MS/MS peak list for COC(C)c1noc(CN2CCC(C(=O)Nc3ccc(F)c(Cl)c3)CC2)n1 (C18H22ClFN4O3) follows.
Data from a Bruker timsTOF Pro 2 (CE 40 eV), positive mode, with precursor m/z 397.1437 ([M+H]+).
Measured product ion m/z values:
Dominant, 30-100%: 269.0859
Intermediate, 5-30%: 96.0815 226.0435 240.0599
Minor, 0-5%: 112.0764 124.0764
